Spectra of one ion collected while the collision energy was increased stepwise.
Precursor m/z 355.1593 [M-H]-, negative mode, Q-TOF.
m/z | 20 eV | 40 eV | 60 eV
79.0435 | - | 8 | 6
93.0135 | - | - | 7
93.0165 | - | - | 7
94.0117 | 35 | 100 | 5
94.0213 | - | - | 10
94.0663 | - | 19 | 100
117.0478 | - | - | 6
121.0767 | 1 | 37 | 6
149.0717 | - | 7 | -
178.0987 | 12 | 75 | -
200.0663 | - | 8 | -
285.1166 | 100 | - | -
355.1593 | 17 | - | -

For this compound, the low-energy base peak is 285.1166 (C12H15F2N4O2-) and the high-energy base peak is 94.0663 (C6H8N-).
Formula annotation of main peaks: 285.1166 C12H15F2N4O2-, 178.0987 C9H12N3O-, 121.0767 C7H9N2-, 94.0663 C6H8N-, 94.0117 C2H2F2NO-
Anyone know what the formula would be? C16H22F2N4O3
What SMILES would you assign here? CNC(=O)C1CN(C(=O)C(F)(F)C2(O)CCC2)CC1c1cnn(C)c1
